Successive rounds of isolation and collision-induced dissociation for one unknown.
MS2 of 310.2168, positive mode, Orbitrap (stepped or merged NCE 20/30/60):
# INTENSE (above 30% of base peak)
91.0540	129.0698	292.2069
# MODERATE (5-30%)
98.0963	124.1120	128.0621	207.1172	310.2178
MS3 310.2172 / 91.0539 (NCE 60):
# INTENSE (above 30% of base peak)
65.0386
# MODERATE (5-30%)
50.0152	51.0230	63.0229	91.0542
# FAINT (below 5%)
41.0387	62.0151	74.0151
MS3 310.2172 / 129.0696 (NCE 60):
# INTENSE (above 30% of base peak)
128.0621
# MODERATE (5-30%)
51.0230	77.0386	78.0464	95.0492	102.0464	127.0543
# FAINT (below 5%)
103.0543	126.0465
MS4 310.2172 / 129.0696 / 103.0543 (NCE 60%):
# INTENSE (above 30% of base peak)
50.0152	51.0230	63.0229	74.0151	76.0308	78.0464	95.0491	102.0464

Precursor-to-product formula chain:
C21H28NO+, minus C14H21NO gives C7H7+
C21H28NO+, minus C11H19NO gives C10H9+, minus C2H2 gives C8H7+
Question: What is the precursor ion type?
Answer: [M+H]+
Question: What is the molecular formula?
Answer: C21H27NO
Question: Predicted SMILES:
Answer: OC(CCCN1CCCCC1)(c1ccccc1)c1ccccc1
Question: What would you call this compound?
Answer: Diphenidol
